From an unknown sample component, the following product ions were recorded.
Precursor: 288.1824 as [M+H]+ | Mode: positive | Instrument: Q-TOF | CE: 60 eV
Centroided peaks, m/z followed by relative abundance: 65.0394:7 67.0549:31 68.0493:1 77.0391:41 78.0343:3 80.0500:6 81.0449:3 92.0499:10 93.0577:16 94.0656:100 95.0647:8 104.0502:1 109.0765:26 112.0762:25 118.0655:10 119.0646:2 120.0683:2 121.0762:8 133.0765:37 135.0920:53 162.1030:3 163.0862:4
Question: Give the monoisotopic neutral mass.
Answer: 287.1746
Question: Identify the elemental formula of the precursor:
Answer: C15H22N5O+
Question: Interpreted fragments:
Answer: 135.0920 C8H11N2+, 133.0765 C8H9N2+, 112.0762 C6H10NO+, 109.0765 C6H9N2+, 94.0656 C6H8N+, 93.0577 C6H7N+, 92.0499 C6H6N+, 67.0549 C5H7+
Question: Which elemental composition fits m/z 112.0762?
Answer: C6H10NO+
Question: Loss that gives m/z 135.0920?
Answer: C7H11N3O
Question: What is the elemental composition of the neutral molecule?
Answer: C15H21N5O
Question: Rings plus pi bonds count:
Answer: 8
Question: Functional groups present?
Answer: amide; imidazole; pyrazole
Question: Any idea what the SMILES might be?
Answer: Cc1nc2c([nH]1)CCC(C(=O)NC(C)Cn1cccn1)C2
